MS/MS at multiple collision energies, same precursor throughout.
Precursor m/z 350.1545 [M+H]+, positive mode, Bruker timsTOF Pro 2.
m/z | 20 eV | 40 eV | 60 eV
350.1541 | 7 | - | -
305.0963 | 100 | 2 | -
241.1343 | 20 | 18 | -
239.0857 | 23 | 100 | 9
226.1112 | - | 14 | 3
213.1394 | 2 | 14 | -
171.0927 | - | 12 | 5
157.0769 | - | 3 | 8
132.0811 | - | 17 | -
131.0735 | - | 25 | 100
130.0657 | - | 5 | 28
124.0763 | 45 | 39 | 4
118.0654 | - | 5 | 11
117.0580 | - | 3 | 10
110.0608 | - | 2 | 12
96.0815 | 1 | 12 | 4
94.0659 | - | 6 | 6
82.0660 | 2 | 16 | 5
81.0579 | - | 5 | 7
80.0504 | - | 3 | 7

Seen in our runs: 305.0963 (C15H17N2O3S+) tops the low-energy scan, 131.0735 (C9H9N+) tops the high-energy scan.
Which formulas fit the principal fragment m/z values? 305.0963 C15H17N2O3S+, 241.1343 C15H17N2O+, 239.0857 C11H15N2O2S+, 226.1112 C14H14N2O+, 213.1394 C14H17N2+, 171.0927 C11H11N2+, 132.0811 C9H10N+, 131.0735 C9H9N+. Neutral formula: C17H23N3O3S. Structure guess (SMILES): c12cc(S(=O)(=O)N(C)C)ccc1CCN2Cc1ncc(C(C)C)o1.
